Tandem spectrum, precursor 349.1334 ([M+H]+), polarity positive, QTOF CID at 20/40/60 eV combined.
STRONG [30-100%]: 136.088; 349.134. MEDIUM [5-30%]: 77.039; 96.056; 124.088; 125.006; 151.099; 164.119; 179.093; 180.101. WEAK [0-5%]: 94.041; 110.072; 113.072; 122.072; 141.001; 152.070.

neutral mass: 348.1256
precursor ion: C16H21N4O3S+
fragments: 179.093 C8H11N4O+, 164.119 C9H14N3+, 151.099 C7H11N4+, 136.088 C7H10N3+, 125.006 C6H5OS+, 124.088 C6H10N3+, 96.056 C4H6N3+, 77.039 C6H5+
formula: C16H20N4O3S
smiles: CCn1nccc1N1CCCC(NS(=O)(=O)c2ccccc2)C1=O
